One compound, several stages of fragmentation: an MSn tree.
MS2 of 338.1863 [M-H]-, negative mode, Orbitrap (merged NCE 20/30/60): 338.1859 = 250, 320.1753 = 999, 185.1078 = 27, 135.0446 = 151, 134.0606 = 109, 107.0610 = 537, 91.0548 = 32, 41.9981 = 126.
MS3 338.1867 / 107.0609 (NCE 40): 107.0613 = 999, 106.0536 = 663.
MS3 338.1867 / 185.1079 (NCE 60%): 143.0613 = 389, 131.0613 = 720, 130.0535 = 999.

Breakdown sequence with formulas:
C20H24N3O2-, minus C14H17NO2 gives C6H7N2-
C20H24N3O2-, minus C8H11NO2 gives C12H13N2-
formula: C20H25N3O2
class: Anilides
smiles: Cc1ccc(C(=O)NCCCCCC(=O)Nc2ccccc2N)cc1
